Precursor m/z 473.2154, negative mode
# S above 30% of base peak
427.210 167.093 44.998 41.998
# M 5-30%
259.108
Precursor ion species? [M+HCOO]-. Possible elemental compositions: C21H28N6O4 (0.0 ppm), C13H29F5N6O4 (+0.4 ppm), C16H31F3N6O2S (-2.2 ppm), C20H33ClN4O4 (-4.3 ppm); 55 CHNOPSFCl formulas within 5 ppm. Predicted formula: C21H28N6O4. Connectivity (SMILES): CNC(=O)Cn1nc(NC(=O)NC(C)c2ccc(OCC(=O)NC3CC3)cc2)cc1C. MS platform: Orbitrap ID-X. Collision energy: NCE 15.
